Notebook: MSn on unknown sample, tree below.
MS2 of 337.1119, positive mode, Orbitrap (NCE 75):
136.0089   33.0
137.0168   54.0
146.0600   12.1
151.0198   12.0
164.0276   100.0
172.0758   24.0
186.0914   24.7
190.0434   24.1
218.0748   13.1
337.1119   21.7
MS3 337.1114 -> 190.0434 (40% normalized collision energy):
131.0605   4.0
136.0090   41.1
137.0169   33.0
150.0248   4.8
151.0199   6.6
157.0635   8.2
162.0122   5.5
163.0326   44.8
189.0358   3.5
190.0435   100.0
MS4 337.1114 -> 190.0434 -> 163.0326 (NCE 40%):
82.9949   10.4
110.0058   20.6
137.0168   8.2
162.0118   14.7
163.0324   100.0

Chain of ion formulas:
C18H17N4OS+ -(C9H9NO)-> C9H8N3S+ -(CHN)-> C8H7N2S+
PRECURSOR_TYPE: [M+H]+
What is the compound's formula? C18H16N4OS
What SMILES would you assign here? C1CC(c2nc3ccccc3o2)CN(c2nc3cnccc3s2)C1
